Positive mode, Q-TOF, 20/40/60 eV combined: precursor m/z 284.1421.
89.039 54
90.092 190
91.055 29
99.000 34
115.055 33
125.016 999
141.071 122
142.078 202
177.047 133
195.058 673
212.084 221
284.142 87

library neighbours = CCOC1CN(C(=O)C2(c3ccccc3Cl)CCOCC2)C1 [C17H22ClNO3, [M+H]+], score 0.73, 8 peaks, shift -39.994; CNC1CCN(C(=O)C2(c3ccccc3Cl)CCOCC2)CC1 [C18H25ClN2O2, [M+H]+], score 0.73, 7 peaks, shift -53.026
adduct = [M+H]+
candidate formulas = C8H22ClN7S (+0.8 ppm), C11H15F2N7 (-3.1 ppm), C15H22ClNO2 (+3.2 ppm), C10H23Cl2N5 (+6.3 ppm), C11H26NO3PS (-8.0 ppm); 23 CHNOPSFCl formulas within 10 ppm
formula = C15H22ClNO2
fragments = 212.084 C11H15ClNO+; 195.058 C11H12ClO+; 177.047 C11H10Cl+; 142.078 C11H10+; 141.071 C11H9+; 125.016 C7H6Cl+; 90.092 C4H12NO+; 89.039 C7H5+
diagnostic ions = 125.016 = chlorobenzyl, 91.055 = benzyl/tropylium
smiles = CC(CC(=O)NC(C)(C)CO)Cc1ccc(Cl)cc1
